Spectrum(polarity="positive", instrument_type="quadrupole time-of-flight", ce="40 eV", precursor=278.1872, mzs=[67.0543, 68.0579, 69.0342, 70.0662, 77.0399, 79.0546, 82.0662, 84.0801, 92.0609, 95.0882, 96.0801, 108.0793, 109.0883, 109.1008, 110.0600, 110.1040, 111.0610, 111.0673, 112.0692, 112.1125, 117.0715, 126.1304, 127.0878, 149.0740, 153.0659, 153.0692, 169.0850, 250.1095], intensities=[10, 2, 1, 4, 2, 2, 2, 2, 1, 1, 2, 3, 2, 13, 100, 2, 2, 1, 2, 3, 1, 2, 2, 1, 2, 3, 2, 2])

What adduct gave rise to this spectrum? [M+H-H2O]+
Neutral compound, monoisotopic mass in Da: 295.1896
Deduce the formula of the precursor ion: C15H24N3O2+
Fragment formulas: 110.0600 C6H8NO+, 109.1008 C8H13+, 67.0543 C5H7+
Composition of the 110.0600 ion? C6H8NO+
To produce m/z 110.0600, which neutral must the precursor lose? C9H16N2O
Assigned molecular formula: C15H25N3O3
What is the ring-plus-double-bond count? 5
What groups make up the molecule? urea
2D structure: Cc1nc(CNC(=O)NC2CC(C)(C)OC2(C)C)oc1C
